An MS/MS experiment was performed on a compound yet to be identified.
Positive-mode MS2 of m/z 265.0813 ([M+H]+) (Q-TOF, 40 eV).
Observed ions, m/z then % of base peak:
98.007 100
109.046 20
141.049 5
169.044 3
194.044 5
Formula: C13H13FN2OS
Groups: amide; benzene ring; thiazole; aryl fluoride
Smiles: CCNC(=O)c1cnc(Cc2ccc(F)cc2)s1
Name: N-ethyl-2-[(4-fluorophenyl)methyl]-1,3-thiazole-5-carboxamide
